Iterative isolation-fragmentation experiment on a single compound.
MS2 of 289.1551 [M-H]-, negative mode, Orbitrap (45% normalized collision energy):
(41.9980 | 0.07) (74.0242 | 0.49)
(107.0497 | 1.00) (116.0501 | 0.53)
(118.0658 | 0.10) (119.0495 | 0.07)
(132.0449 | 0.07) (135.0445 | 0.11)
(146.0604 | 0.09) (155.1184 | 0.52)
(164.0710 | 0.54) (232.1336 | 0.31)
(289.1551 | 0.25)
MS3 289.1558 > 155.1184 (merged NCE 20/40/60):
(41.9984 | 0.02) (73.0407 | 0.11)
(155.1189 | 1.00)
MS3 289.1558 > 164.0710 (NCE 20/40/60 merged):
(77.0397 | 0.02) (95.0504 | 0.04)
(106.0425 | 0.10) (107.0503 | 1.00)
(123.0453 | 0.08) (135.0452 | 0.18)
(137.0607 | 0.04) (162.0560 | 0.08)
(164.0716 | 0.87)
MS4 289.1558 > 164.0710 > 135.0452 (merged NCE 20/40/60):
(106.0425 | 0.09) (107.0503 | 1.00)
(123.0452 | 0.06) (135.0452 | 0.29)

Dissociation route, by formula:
C16H21N2O3- -(C8H6O2)-> C8H15N2O-
C16H21N2O3- -(C7H11NO)-> C9H10NO2- -(CH3N)-> C8H7O2-
{"formula": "C16H22N2O3", "smiles": "Cc1ccc(O)c(C(=O)NCC(=O)NC2CCCCC2)c1"}
